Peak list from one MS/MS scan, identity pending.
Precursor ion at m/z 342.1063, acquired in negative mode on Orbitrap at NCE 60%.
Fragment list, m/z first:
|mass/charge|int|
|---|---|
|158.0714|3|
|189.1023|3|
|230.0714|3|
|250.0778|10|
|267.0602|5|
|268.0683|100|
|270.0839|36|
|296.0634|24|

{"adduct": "[M-H]-", "formula": "C18H15F2N3O2", "smiles": "CCOC(=O)c1cnc2nc(C)ccc2c1Nc1ccc(F)c(F)c1"}
